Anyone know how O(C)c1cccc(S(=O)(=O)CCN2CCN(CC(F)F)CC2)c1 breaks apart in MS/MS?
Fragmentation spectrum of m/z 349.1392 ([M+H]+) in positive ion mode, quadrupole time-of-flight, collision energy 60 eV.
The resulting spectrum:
{"mass": [163.1047, 148.0811, 120.0623, 108.0622, 98.0842, 97.0765, 92.0310, 88.0563],
 "I": [15, 9, 100, 23, 21, 20, 42, 17],
 "ion": ["C7H13F2N2+", "", "C5H8F2N+", "C4H8F2N+", "C5H10N2+", "C5H9N2+", "C3H4F2N+", "C4H7FN+"]}
Collision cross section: 179.7
